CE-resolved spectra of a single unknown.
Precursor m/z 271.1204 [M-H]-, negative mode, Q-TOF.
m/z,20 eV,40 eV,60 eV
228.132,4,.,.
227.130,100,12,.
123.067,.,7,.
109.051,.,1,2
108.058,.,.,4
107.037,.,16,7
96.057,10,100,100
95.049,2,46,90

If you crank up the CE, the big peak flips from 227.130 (C13H15N4-) to 96.057 (C4H6N3-).
Question: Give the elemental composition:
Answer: C14H16N4O2
Question: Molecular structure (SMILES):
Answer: Cc1n[nH]c(CN2Cc3ccccc3C(C(=O)O)C2)n1
